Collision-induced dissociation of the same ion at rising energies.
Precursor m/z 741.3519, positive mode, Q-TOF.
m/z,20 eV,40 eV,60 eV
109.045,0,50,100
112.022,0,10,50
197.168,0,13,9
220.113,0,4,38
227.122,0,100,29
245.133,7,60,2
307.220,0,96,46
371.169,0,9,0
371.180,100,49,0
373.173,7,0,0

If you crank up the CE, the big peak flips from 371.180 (C18H28FN2O3S+) to 109.045 (C7H6F+).
Adduct: [2M+H]+
Formula: C18H27FN2O3S
Smiles: C1CC(C(=O)NC(C)C(C)C)CCN1S(=O)(=O)Cc1ccc(F)cc1
